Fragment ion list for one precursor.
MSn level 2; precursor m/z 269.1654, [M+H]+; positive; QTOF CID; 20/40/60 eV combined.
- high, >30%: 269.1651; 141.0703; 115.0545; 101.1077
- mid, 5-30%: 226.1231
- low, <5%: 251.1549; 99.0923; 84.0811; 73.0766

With [M+H]+ as the ion type, we get M = 269.1654 - 1.0073 = 268.1581.
Of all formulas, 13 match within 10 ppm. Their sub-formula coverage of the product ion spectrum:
C17H20N2O +2.1 ppm, 98%
C7H18F2N8O +3.6 ppm, 52%
C10H17FN8 +7.8 ppm, 90%
With C17H20N2O, the peak at m/z 251.1549 becomes C17H19N2+; with C10H17FN8 it stays unassigned.
Result: C17H20N2O explains the most MS/MS signal at +2.1 ppm, RDBE 9.
Taking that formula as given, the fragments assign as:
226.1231 C15H16NO+, loss of C2H5N
141.0703 C11H9+, loss of C6H12N2O
101.1077 C5H13N2+, loss of C12H8O
The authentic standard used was 1-(1,4-diazepan-1-yl)-2-(naphthalen-1-yl)ethan-1-one, C17H20N2O, SMILES N1CCCN(C(=O)Cc2cccc3ccccc23)CC1.
